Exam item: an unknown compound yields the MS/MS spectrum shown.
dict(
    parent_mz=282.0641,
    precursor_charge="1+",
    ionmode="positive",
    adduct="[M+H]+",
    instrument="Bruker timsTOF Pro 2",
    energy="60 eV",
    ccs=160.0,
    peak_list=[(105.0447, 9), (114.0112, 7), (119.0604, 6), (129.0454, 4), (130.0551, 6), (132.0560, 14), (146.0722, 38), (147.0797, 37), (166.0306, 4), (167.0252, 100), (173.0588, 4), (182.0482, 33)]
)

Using [M+H]+, the arithmetic 282.0641 - 1.0073 gives 281.0568 Da for M.
Of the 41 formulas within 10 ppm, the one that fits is C12H12ClN3O3 (+0.4 ppm, RDBE 8).
Explaining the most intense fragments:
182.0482 C8H9ClN3+, loss of C4H4O3
146.0722 C8H8N3+, loss of C4H5ClO3
132.0560 C7H6N3+, loss of C5H7ClO3
129.0454 C8H5N2+, loss of C4H8ClNO3
Cleavage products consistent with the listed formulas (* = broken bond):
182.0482 *Nc1nc2cc(Cl)ccc2n1C
146.0722 *Nc1nc2cc(*)ccc2n1C
129.0454 *c1ccc2c(c1)nc(*)n2C
Confirmed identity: 3-[(5-chloro-1-methyl-1H-1,3-benzodiazol-2-yl)carbamoyl]propanoic acid, C12H12ClN3O3, Cn1c(NC(=O)CCC(=O)O)nc2cc(Cl)ccc21
